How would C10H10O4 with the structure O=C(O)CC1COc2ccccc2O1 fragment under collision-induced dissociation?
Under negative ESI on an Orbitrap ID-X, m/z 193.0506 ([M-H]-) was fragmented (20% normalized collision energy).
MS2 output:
(108.0212, 100) <C6H4O2->
(109.0290, 72) <C6H5O2->
(149.0601, 11) <C9H9O2->
